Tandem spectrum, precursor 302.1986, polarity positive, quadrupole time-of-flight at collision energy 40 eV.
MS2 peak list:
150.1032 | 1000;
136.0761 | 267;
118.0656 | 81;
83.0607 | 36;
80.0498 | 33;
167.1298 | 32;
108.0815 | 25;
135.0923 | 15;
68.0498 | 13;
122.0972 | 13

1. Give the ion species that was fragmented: [M+H]+
2. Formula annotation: C16H23N5O
3. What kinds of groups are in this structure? amide
4. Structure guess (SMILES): CCc1nc2n(n1)CCCC2NC(=O)CCCn1cccc1
5. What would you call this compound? N-{2-ethyl-5H,6H,7H,8H-[1,2,4]triazolo[1,5-a]pyridin-8-yl}-4-(1H-pyrrol-1-yl)butanamide
